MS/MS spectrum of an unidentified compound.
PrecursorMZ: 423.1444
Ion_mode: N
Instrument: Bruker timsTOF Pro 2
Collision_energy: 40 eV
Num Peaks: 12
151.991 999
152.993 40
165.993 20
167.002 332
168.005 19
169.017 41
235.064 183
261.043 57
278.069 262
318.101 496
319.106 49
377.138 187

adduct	[M+HCOO]-
neutral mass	378.1459
precursor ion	C19H24ClN4O5-
fragments	318.101 C16H17ClN3O2-, 167.002 C7H4ClN2O-, 151.991 C7H3ClNO-
formula	C18H23ClN4O3
rdbe	9
groups	amide; benzene ring; piperidine; aryl chloride
smiles	CC(C)(CC(N)=O)NC(=O)C1CCN(c2noc3ccc(Cl)cc23)CC1
name	3-{[1-(5-chloro-1,2-benzoxazol-3-yl)piperidin-4-yl]formamido}-3-methylbutanamide
